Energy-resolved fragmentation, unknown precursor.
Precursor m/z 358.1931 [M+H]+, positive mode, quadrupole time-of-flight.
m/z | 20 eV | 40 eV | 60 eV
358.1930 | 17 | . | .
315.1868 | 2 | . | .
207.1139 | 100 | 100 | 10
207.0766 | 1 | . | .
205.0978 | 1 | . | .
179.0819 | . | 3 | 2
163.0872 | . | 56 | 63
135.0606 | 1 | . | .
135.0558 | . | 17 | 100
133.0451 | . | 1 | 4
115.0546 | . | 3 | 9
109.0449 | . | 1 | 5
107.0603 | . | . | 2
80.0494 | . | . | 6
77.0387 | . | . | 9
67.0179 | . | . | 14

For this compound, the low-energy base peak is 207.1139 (C11H15N2O2+) and the high-energy base peak is 135.0558 (C7H7N2O+).
Fragments	207.1139 C11H15N2O2+; 135.0558 C7H7N2O+; 67.0179 C4H3O+
Formula	C20H24FN3O2
Smiles	CCn1nc(C(=O)NC2(c3ccccc3F)CC2)c2c1C(C)OC(C)C2
